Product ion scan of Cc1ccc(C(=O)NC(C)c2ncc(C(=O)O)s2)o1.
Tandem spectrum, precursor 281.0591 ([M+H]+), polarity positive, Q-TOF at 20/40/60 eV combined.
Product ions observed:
109.0290 , 100 = C6H5O2+; 112.0221 , 13 = C5H6NS+; 126.0558 , 21 = C6H8NO2+; 152.0713 , 3 = C8H10NO2+; 156.0120 , 73 = C6H6NO2S+; 281.0596 , 7 = C12H13N2O4S+
Ion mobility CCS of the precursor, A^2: 162.2
